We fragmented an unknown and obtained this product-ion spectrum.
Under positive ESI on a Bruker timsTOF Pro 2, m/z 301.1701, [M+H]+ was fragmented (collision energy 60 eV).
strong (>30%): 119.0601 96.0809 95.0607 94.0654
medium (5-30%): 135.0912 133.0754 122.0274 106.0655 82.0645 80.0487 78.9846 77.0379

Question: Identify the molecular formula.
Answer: C13H24N4O2S
Question: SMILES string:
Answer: CN1CCCC(CN(C)S(C)(=O)=O)C1c1ccnn1C
